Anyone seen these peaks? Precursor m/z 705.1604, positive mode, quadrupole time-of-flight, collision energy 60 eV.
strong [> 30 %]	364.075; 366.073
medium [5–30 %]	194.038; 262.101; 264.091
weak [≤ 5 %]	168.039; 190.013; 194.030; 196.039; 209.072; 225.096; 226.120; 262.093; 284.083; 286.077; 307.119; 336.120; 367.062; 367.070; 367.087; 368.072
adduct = [2M+Na]+
formula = C16H20ClNO3S
precursor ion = C32H40Cl2N2NaO6S2+
smiles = CS(=O)(=O)CC1(CC(=O)N2CCCc3cccc(Cl)c32)CC1
name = 1-(8-chloro-1,2,3,4-tetrahydroquinolin-1-yl)-2-[1-(methanesulfonylmethyl)cyclopropyl]ethan-1-one
